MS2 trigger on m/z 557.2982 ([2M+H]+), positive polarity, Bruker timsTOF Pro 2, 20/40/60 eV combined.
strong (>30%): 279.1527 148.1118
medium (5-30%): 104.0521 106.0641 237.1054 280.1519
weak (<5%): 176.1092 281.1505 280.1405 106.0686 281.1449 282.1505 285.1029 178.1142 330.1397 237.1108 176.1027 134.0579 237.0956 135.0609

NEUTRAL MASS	278.1453
FORMULA	C15H22N2OS
FRAGMENTS	279.1527 C15H23N2OS+, 237.1054 C12H17N2OS+, 148.1118 C10H14N+, 106.0641 C7H8N+, 104.0521 C4H10NS+
NAME	2-{4-[(propan-2-yl)amino]phenyl}-1-(thiomorpholin-4-yl)ethan-1-one
SMILES	S1CCN(C(=O)Cc2ccc(NC(C)C)cc2)CC1
